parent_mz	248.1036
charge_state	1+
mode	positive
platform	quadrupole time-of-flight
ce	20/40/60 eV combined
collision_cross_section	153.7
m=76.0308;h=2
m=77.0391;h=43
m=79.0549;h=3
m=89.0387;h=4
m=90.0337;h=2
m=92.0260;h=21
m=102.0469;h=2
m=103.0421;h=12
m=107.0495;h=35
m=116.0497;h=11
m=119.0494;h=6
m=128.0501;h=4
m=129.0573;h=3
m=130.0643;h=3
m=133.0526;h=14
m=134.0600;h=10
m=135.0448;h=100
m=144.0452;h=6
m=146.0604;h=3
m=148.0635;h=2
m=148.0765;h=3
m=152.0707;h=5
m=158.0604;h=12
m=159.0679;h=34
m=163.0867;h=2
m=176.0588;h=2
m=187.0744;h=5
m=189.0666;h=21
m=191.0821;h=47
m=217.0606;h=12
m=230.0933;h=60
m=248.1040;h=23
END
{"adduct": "[M+H]+", "formula": "C12H13N3O3", "smiles": "CNC(=O)Cc1noc(-c2cccc(OC)c2)n1"}
